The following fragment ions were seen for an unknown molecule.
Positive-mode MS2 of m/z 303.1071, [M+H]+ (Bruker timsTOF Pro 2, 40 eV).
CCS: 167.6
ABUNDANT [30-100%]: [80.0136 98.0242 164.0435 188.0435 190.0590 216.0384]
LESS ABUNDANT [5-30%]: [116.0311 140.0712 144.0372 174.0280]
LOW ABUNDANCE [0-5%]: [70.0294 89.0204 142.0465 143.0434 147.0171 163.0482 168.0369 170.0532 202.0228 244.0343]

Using [M+H]+, the arithmetic 303.1071 - 1.0073 gives 302.0998 Da for M.
Of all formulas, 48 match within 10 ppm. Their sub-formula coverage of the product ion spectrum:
C13H17F2N2O2P +0.8 ppm, 100%
C12H13F3N4O2 +2.5 ppm, 100%
C10H10N10O2 +3.3 ppm, 100%
No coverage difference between C12H13F3N4O2 and C10H10N10O2 was observed; formula = C12H13F3N4O2 (+2.5 ppm, RDBE 7).
Diagnostic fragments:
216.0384 C8H5F3N3O+, loss of C4H9NO
190.0590 C7H7F3N3+, loss of C5H7NO2
188.0435 C7H5F3N3+, loss of C5H9NO2
164.0435 C5H5F3N3+, loss of C7H9NO2
144.0372 C5H4F2N3+, loss of C7H10FNO2
98.0242 C4H4NO2+, loss of C8H10F3N3
80.0136 C4H2NO+, loss of C8H12F3N3O
Note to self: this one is CC(C)N1C(=O)CC(Nc2ccc(C(F)(F)F)nn2)C1=O, C12H13F3N4O2.
